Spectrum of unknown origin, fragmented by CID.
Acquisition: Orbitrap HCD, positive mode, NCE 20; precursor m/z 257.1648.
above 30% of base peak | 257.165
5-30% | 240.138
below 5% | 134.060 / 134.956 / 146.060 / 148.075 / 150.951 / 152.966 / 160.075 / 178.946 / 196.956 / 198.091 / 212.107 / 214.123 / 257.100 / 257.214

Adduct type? [M+H]+
Neutral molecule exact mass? 256.1576
Precursor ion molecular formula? C16H21N2O+
Dominant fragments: 240.138 C16H18NO+
m/z 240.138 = C16H18NO+
Which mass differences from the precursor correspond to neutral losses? H3N (ammonia) to 240.138
Elemental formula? C16H20N2O
Ring/double-bond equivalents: 8
Compound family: Organoheterocyclic compounds > Phenanthrolines
Structural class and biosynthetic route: Alkaloids > Pseudoalkaloids
What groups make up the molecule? secondary amine, pyridine, piperidine
Predicted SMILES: CC1=CC2Cc3[nH]c(=O)ccc3C3(C1)NCCCC23
Exam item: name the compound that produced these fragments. huperzine b
List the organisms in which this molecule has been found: Lycopodiastrum casuarinoides, Huperzia serrata, among others
